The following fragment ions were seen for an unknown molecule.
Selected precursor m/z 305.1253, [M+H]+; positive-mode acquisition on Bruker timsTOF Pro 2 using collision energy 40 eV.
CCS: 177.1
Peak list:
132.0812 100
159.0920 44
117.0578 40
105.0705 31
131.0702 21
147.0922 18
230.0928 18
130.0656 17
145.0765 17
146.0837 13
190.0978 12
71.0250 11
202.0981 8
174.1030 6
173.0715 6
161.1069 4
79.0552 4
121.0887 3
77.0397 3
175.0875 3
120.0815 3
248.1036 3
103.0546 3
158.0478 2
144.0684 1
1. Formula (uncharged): C14H16N4O4
2. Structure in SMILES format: C(NC(=O)Cn1c(=O)ncn1-c1cc(C)ccc1C)C(=O)O
3. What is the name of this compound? 2-{2-[2-(2,5-dimethylphenyl)-5-oxo-2,5-dihydro-1H-1,2,4-triazol-1-yl]acetamido}acetic acid
